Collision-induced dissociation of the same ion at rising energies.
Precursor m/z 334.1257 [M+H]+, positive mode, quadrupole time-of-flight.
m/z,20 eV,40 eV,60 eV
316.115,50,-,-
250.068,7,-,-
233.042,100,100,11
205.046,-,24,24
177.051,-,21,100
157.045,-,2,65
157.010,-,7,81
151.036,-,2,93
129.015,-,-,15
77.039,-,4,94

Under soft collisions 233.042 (C13H7F2O2+) leads; under hard collisions 177.051 (C11H7F2+) leads.
FORMULA	C18H17F2NO3
SMILES	O=C(NCC1(O)CCC1)c1cc(F)c(Oc2ccccc2)c(F)c1
NAME	3,5-difluoro-N-[(1-hydroxycyclobutyl)methyl]-4-phenoxybenzamide
